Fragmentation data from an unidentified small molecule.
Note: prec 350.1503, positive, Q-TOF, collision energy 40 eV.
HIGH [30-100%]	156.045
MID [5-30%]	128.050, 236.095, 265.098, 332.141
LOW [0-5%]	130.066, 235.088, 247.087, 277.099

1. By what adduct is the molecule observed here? [M+H]+
2. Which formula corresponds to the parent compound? C20H19N3O3
3. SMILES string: CCNC(=O)COc1cccc(NC(=O)c2ccc3ncccc3c2)c1
